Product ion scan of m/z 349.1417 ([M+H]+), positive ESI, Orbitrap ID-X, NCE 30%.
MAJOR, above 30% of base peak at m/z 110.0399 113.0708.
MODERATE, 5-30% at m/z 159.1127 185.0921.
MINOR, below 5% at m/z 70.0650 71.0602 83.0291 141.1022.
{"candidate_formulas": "C15H17FN6O3 (-0.6 ppm), C16H25ClO6 (+1.3 ppm), C14H24N2O6S (-3.1 ppm), C14H21F5O4 (-4.5 ppm), C10H20N8O4S (+4.6 ppm); 44 CHNOPSFCl formulas within 5 ppm", "formula": "C15H17FN6O3", "fragments": "185.0921 C8H13N2O3+; 159.1127 C7H15N2O2+; 141.1022 C7H13N2O+; 113.0708 C5H9N2O+; 70.0650 C4H8N+", "smiles": "CCOC(=O)N1CCN(C(=O)c2nnn(-c3ccc(F)cc3)n2)CC1"}
